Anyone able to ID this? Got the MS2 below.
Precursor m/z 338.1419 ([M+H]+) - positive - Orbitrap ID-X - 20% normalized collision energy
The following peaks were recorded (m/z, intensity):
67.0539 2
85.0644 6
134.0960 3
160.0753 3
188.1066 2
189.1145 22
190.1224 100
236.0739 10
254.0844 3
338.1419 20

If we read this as [M+H]+, the neutral should be 338.1419 - 1.0073 = 337.1346 Da.
Filtering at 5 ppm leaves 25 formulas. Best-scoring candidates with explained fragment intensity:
C17H23NO4S -0.5 ppm, 100%
C15H17F2N5O2 -1.2 ppm, 100%
C18H16FN5O +2.2 ppm, 100%
C11H24N5O3PS +2.6 ppm, 98%
C16H21FN3O2P -2.7 ppm, 100%
Explained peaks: C17H23NO4S ties C15H17F2N5O2. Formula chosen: C17H23NO4S (-0.5 ppm, RDBE 7).
Key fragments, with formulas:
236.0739 C12H14NO2S+, loss of C5H10O2
190.1224 C12H16NO+, loss of C5H8O3S
189.1145 C12H15NO+, loss of C5H9O3S
85.0644 C5H9O+, loss of C12H15NO3S
Substructure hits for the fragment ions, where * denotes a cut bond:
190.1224 *C(C)C(=O)N1CCc2ccccc2C1
189.1145 *C(C)C(=O)N1CCc2ccccc2C1
85.0644 *C1CCOCC1
Identified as C1(S(=O)(=O)C(C)C(=O)N2CCc3ccccc3C2)CCOCC1 (molecular formula C17H23NO4S).
